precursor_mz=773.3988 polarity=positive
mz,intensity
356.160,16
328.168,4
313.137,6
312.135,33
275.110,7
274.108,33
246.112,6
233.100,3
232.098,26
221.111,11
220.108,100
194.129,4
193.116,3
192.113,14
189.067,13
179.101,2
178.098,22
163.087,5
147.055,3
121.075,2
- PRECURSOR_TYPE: [2M+H]+
- What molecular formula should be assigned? C20H26N4O4
- Assign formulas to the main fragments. 312.135 C17H18N3O3+, 274.108 C15H16NO4+, 232.098 C13H14NO3+, 220.108 C11H14N3O2+, 178.098 C9H12N3O+
- Rings/DBs: 10
- Annotated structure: CCOc1ccc(NC(=O)C2CCC(=O)N(C)C2c2cnn(C)c2)cc1OC
- Instrument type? Bruker timsTOF Pro 2
- Energy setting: 60 eV
- Collision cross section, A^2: 281.5
